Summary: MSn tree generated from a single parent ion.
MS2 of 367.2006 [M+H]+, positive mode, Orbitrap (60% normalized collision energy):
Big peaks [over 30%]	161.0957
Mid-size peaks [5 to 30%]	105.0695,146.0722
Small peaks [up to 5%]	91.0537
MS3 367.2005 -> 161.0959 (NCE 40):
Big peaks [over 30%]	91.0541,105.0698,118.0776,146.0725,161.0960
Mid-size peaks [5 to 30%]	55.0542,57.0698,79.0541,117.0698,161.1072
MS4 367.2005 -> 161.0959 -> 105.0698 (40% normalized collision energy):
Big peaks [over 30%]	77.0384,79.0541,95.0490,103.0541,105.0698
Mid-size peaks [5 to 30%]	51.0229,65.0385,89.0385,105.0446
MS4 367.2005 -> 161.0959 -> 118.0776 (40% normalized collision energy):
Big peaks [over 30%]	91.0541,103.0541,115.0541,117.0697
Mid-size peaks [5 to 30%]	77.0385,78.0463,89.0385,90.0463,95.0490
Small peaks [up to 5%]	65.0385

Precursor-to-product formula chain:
C22H27N2O3+ -(C11H14N2O2)-> C11H13O+ -(C3H4O)-> C8H9+
C22H27N2O3+ -(C11H14N2O2)-> C11H13O+ -(C2H3O)-> C9H10+
1. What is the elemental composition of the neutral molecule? C22H26N2O3
2. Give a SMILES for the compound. N1(c2cc(NC(=O)c3ccc(C(C)(C)C)cc3)ccc2OC)CCCC1=O
